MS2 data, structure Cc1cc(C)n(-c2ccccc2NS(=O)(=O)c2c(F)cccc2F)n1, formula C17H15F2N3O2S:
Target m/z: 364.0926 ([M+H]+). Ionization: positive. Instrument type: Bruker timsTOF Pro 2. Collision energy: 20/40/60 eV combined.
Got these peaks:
"mass/charge","rel. int.","Ion"
"364.093","766","C17H16F2N3O2S+"
"187.111","999",""
"186.103","155",""
"172.088","609",""
"171.091","128","C11H11N2+"
"170.084","72","C11H10N2+"
"169.077","122",""
"147.092","76",""
"145.077","625",""
"133.077","132",""
"131.061","200",""
"119.062","53",""
